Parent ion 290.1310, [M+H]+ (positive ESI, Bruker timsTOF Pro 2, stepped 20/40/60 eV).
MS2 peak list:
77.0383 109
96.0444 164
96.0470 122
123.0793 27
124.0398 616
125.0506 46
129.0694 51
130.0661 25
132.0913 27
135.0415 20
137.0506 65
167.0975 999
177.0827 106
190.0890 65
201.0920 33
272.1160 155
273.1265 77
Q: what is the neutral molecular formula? C15H16FN3O2. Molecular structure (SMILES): Cc1cc(CC(=O)Nc2c(F)cccc2NC2CC2)no1. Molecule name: N-[2-(cyclopropylamino)-6-fluorophenyl]-2-(5-methyl-1,2-oxazol-3-yl)acetamide.
